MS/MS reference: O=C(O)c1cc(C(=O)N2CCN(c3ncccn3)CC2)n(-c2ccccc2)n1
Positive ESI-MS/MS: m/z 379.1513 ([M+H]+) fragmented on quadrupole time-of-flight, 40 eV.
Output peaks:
	361.1409, 54 "C19H17N6O2+"
	215.0457, 100 "C11H7N2O3+"
	197.0350, 17 "C11H5N2O2+"
	191.0931, 5 "C9H11N4O+"
	171.0554, 4 "C10H7N2O+"
	163.0984, 2 "C8H11N4+"
	149.0839, 4 "C7H9N4+"
	148.0869, 4 "C8H10N3+"
	144.0443, 3
	143.0609, 13 "C9H7N2+"
	122.0713, 11 "C6H8N3+"
	116.0497, 6
	77.0386, 3 "C6H5+"
CCS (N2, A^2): 188.4
